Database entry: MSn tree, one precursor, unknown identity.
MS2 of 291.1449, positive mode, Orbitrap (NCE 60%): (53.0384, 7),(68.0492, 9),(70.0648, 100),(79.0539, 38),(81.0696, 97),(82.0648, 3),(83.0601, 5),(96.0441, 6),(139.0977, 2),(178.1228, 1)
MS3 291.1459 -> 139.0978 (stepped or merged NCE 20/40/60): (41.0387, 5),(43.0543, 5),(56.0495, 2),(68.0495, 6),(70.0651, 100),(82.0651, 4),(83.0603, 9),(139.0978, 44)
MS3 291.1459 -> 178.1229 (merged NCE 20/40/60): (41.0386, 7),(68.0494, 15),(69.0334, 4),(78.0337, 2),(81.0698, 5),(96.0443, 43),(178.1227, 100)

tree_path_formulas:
C14H19N4O3+ -(C8H8O3)-> C6H11N4+
C14H19N4O3+ -(C3H3N3O2)-> C11H16NO+
adduct: [M+H]+
formula: C14H18N4O3
smiles: O=C(O)c1cn(C2CCN(C(=O)C3CC=CCC3)C2)nn1
